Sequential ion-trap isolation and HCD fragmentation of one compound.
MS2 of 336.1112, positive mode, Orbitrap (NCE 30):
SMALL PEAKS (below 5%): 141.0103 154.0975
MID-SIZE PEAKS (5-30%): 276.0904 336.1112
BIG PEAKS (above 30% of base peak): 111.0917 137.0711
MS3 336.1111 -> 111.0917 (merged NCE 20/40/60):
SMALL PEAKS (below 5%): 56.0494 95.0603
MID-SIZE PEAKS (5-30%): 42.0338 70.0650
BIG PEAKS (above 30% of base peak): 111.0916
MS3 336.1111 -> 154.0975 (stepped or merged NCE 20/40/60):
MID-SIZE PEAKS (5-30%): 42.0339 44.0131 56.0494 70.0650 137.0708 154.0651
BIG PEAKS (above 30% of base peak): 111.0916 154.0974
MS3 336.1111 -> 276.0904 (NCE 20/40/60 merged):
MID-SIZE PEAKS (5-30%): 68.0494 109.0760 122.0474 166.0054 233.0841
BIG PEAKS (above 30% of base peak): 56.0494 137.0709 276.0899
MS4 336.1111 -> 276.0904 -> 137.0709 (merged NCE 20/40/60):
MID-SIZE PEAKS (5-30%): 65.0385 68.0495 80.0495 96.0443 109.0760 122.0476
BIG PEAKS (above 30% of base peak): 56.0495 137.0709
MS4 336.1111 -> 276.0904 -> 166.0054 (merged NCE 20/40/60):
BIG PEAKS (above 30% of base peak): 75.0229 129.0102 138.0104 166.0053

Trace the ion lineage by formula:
C16H19ClN3O3+ -(C10H8ClNO3)-> C6H11N2+
C16H19ClN3O3+ -(C9H7ClO2)-> C7H12N3O+
C16H19ClN3O3+ -(C2H4O2)-> C14H15ClN3O+ -(C7H6ClN)-> C7H9N2O+
C16H19ClN3O3+ -(C2H4O2)-> C14H15ClN3O+ -(C6H10N2)-> C8H5ClNO+
{"adduct": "[M+H]+", "formula": "C16H18ClN3O3", "smiles": "OC(=O)CC(NC(=O)c1c(C)nn(C)c1C)c1cccc(Cl)c1"}
